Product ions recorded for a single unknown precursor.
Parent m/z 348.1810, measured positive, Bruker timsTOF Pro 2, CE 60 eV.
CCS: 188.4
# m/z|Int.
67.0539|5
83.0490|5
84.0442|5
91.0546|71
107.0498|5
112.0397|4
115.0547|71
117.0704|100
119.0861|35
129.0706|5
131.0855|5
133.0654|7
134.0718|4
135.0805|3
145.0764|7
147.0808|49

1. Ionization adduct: [M+H]+
2. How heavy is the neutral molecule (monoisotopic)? 347.1733
3. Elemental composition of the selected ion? C19H26NO5+
4. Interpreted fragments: 147.0808 C10H11O+, 119.0861 C9H11+, 117.0704 C9H9+, 115.0547 C9H7+, 91.0546 C7H7+
5. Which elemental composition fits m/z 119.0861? C9H11+
6. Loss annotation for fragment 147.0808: C9H15NO4
7. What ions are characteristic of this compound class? 107.0498 = hydroxybenzyl, 91.0546 = benzyl/tropylium
8. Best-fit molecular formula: C19H25NO5
9. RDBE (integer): 8
10. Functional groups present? carboxylic acid, amide, benzene ring
11. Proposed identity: 3-[2-(2,3-dihydro-1H-inden-5-yloxy)-N-(oxan-4-yl)acetamido]propanoic acid
12. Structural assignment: O=C(O)CCN(C(=O)COc1ccc2c(c1)CCC2)C1CCOCC1
